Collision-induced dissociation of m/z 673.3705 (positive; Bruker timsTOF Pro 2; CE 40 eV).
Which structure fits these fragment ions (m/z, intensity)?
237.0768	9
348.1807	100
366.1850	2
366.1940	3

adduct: [2M+Na]+
formula: C18H23N5O
fragments: 237.0768 C13H9N4O+
rdbe: 10
smiles: Cc1cc(C)n(-c2ccc(NC(=O)N3CC4C(C3)C4(C)C)cn2)n1
